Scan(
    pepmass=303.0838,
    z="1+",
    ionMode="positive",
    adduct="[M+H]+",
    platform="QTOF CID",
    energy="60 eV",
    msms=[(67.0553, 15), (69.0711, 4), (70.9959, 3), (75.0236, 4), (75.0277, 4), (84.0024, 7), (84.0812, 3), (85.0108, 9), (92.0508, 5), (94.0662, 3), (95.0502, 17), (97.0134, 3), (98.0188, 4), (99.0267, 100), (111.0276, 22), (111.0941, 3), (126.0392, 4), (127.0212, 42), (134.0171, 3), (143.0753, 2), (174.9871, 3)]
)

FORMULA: C12H18N2O3S2
SMILES: Cc1cc(S(=O)(=O)NC2CCCC2C(N)=O)sc1C
